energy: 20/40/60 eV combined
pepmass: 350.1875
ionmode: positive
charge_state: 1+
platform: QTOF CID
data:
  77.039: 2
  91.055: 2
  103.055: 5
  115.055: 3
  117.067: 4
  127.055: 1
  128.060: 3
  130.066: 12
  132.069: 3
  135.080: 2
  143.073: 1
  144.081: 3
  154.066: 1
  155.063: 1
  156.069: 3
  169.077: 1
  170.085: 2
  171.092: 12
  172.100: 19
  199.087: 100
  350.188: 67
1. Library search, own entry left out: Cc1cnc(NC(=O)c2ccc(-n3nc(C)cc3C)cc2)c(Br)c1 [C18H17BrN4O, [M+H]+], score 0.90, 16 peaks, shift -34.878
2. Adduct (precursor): [M+H]+
3. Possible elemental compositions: C21H23N3O2 (+3.4 ppm), C11H21F2N9O2 (+4.6 ppm), C14H20FN9O (+7.8 ppm); 37 CHNOPSFCl formulas within 10 ppm
4. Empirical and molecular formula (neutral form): C21H23N3O2
5. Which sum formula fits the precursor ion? C21H24N3O2+
6. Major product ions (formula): 199.087 C12H11N2O+, 172.100 C11H12N2+, 171.092 C11H11N2+, 156.069 C10H8N2+, 130.066 C9H8N+, 103.055 C8H7+
7. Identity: 3,5-dimethyl-1-{4-[2-(5-methylfuran-2-yl)pyrrolidine-1-carbonyl]phenyl}-1H-pyrazole
8. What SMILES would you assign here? Cc1cc(C)n(-c2ccc(C(=O)N3CCCC3c3ccc(C)o3)cc2)n1
